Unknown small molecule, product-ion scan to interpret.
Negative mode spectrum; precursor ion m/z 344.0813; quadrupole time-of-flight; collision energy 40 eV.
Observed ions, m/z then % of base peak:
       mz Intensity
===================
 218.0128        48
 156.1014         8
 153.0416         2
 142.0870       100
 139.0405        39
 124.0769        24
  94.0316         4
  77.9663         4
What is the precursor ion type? [M-H]-. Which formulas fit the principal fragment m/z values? 218.0128 C7H8NO5S-; 142.0870 C7H12NO2-; 139.0405 C7H7O3-; 124.0769 C7H10NO-; 94.0316 C2H8NOS-. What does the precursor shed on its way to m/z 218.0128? C7H10O2. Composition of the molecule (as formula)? C14H19NO7S. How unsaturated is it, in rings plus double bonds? 6. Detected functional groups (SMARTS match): carboxylic acid; ester; methoxy; sulfonamide; piperidine; furan. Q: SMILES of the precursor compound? COC(=O)c1cc(S(=O)(=O)N2CCC(CC(=O)O)CC2)oc1C.
